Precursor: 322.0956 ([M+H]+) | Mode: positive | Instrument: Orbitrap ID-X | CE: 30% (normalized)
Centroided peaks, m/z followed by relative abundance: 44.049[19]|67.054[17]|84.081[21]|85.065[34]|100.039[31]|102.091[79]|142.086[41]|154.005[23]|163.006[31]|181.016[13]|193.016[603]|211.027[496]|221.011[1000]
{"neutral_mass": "321.0880", "precursor_ion": "C15H17ClN3O3+", "fragments": "221.011 C10H6ClN2O2+, 193.016 C9H6ClN2O+, 102.091 C5H12NO+", "formula": "C15H16ClN3O3", "rdbe": "9", "groups": "amide, benzene ring, pyrimidine, aryl chloride", "smiles": "O=C(Cn1cnc2cc(Cl)ccc2c1=O)NCC1CCCO1"}
